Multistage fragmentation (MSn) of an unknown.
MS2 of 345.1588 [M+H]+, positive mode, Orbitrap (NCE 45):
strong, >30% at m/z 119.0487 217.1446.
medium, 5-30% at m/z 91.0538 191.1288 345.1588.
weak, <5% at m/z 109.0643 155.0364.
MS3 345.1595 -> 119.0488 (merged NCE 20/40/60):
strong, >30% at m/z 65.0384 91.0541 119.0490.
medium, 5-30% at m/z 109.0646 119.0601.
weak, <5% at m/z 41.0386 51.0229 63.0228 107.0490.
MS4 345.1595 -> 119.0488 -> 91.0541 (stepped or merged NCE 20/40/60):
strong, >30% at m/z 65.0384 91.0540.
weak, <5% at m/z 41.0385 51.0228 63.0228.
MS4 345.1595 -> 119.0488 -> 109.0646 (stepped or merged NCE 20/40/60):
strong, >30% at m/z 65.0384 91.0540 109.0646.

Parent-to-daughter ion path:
C22H21N2O2+ -(C14H14N2O)-> C8H7O+ -(CO)-> C7H7+
formula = C22H20N2O2
smiles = c1ccc(C)c(C(=O)Nc2ccccc2NC(=O)c2ccccc2C)c1
name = 2-methyl-N-{2-[(2-methylbenzoyl)amino]phenyl}benzamide
